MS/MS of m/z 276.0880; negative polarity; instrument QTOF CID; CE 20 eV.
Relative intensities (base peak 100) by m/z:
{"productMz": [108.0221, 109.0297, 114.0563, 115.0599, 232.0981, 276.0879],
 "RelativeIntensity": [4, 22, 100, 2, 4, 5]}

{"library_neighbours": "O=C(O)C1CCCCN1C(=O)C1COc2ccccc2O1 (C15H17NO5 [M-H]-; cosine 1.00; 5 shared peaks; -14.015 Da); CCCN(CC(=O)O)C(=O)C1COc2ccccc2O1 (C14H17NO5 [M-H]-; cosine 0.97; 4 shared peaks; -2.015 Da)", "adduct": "[M-H]-", "formula": "C14H15NO5", "fragments": "232.0981 C13H14NO3-, 114.0563 C5H8NO2-, 109.0297 C6H5O2-", "smiles": "O=C(O)C1CCCN1C(=O)C1COc2ccccc2O1"}
